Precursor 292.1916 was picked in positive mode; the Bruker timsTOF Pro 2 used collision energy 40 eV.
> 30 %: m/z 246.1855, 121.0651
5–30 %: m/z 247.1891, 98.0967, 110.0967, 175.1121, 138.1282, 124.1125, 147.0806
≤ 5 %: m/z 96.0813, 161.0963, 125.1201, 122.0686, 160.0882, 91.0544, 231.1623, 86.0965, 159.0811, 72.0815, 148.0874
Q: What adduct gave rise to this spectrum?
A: [M+H]+
Q: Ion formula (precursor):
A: C17H26NO3+
Q: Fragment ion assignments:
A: 246.1855 C16H24NO+, 175.1121 C12H15O+, 121.0651 C8H9O+, 110.0967 C7H12N+, 98.0967 C6H12N+
Q: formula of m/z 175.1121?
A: C12H15O+
Q: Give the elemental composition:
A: C17H25NO3
Q: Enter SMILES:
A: C(C)C(C(=O)O)N1CCC(Cc2ccc(OC)cc2)CC1
Q: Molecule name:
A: 2-{4-[(4-methoxyphenyl)methyl]piperidin-1-yl}butanoic acid
